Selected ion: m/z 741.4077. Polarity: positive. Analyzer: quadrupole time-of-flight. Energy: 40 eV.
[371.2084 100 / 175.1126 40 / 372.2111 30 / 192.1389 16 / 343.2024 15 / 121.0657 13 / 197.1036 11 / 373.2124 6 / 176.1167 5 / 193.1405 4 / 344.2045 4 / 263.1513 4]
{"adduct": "[2M+H]+", "formula": "C20H26N4O3", "name": "N-{[1-(2-methoxyphenyl)cyclobutyl]methyl}-1-[(3-methyloxetan-3-yl)methyl]-1H-1,2,3-triazole-4-carboxamide", "smiles": "COc1ccccc1C1(CNC(=O)c2cn(CC3(C)COC3)nn2)CCC1"}
